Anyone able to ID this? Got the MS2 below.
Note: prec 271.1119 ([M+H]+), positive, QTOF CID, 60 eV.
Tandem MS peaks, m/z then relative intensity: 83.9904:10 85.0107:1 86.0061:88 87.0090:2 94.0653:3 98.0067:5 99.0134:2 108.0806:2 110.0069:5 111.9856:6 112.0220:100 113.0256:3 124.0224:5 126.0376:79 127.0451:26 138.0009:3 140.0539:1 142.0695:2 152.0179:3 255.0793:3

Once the [M+H]+ adduct is accounted for, M = 271.1119 - 1.0073 = 270.1046 Da.
Accurate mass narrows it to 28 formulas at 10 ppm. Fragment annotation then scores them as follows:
C7H13F3N6O2 -2.2 ppm, 93%
C12H18N2O3S +3.0 ppm, 99%
C10H15FN6S -6.2 ppm, 98%
C9H16F2N2O5 +7.0 ppm, 95%
Only C12H18N2O3S explains m/z 152.0179, assigning it to C7H6NOS+; C10H15FN6S does not.
Formula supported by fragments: C12H18N2O3S, +3.0 ppm, RDBE 5.
Interpretation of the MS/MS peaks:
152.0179 C7H6NOS+, loss of C5H13NO2
127.0451 C6H9NS+, loss of C6H10NO3
126.0376 C6H8NS+, loss of C6H11NO3
124.0224 C6H6NS+, loss of C6H13NO3
111.9856 C4H2NOS+, loss of C8H17NO2
86.0061 C3H4NS+, loss of C9H15NO3
83.9904 C3H2NS+, loss of C9H17NO3
Substructures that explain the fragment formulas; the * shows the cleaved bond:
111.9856 *C(=O)c1cnc(*)s1
86.0061 *c1cnc(*)s1
83.9904 *c1cnc(*)s1
Answer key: 4-[(2-tert-butyl-1,3-thiazol-5-yl)formamido]butanoic acid (C12H18N2O3S); SMILES C(CCC(=O)O)NC(=O)c1cnc(C(C)(C)C)s1
